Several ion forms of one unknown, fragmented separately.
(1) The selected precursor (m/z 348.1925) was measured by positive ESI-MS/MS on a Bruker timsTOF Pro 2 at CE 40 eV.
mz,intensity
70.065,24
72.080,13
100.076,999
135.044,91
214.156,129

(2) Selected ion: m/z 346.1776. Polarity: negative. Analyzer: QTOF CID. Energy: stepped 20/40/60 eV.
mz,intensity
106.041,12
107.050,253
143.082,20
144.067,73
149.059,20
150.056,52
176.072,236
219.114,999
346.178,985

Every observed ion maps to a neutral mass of 347.1852 from 348.1925 as [M+H]+, 347.1849 from 346.1776 as [M-H]-.
{"formula": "C18H25N3O4", "fragments": "from the [M+H]+ precursor, 214.156 C10H20N3O2+; 135.044 C8H7O2+; 100.076 C5H10NO+", "smiles": "C(=O)(CN1CCOCC1)N1CCN(C(=O)c2ccc(C)cc2O)CC1", "name": "1-[4-(2-hydroxy-4-methylbenzoyl)piperazin-1-yl]-2-(morpholin-4-yl)ethan-1-one"}
